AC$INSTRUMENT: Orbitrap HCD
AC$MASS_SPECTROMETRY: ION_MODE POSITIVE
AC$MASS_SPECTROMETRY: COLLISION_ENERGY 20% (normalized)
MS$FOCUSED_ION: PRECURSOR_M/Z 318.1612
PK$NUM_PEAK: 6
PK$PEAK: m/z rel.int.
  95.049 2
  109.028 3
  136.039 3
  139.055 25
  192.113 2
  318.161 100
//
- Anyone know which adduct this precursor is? [M+H]+
- MolecularFormula: C17H20FN3O2
- Propose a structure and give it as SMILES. COc1ccc(Cn2cc3c(n2)CC(C)(C)CNC3=O)cc1F
